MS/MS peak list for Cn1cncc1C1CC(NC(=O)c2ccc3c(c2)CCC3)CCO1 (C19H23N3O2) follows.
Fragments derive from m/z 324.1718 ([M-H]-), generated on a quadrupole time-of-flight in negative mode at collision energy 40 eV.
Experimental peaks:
[324.172,19] (C19H22N3O2-)
[186.091,100] (C12H12NO-)
[179.068,13] (C8H9N3O2-)
[161.061,10] (C10H9O2-)
[160.076,29] (C10H10NO-)
[159.083,11]
[142.064,13]
[81.046,11] (C4H5N2-)
